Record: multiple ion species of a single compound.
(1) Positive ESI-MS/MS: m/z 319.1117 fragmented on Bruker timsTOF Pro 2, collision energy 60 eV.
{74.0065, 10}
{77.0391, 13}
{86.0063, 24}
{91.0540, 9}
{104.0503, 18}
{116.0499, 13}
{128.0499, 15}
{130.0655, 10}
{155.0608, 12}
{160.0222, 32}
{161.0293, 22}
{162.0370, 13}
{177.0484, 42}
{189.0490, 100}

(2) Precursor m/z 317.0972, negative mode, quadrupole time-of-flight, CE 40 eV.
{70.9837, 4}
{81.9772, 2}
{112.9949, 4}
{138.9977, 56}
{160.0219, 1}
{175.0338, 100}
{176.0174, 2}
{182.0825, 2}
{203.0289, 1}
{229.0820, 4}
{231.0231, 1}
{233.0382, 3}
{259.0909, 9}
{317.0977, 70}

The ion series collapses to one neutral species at 318.1044 from 319.1117 as [M+H]+; 318.1045 from 317.0972 as [M-H]-.
{"formula": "C16H18N2O3S", "fragments": "from the [M+H]+ precursor, 189.0490 C10H9N2S+; 177.0484 C9H9N2S+; 161.0293 C9H7NS+; 160.0222 C9H6NS+; 86.0063 C3H4NS+", "smiles": "O=C(COCC1CCCO1)Nc1cc(-c2ccccc2)ns1", "name": "2-[(oxolan-2-yl)methoxy]-N-(3-phenyl-1,2-thiazol-5-yl)acetamide"}
